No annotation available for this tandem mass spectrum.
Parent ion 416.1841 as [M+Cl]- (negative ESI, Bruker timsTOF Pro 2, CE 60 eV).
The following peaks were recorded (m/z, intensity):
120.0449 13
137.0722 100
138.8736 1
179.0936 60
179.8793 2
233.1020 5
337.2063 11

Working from [M+Cl]-: M = 416.1841 - 34.9694 = 381.2147 Da.
Mass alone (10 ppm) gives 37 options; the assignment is C21H27N5O2, error -4.7 ppm, RDBE 11.
Explaining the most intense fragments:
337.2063 C20H25N4O-, loss of CH2ClNO
179.0936 C8H11N4O-, loss of C13H16ClNO
137.0722 C7H9N2O-, loss of C14H18ClN3O
120.0449 C7H6NO-, loss of C14H21ClN4O
Interpreted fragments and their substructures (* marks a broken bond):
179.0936 *N1CCC(c2cc(O)nc(N)n2)C1
Everything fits 2-amino-6-[1-(1-benzylpiperidine-4-carbonyl)pyrrolidin-3-yl]pyrimidin-4-ol, C21H27N5O2, SMILES Nc1nc(O)cc(C2CCN(C(=O)C3CCN(Cc4ccccc4)CC3)C2)n1.
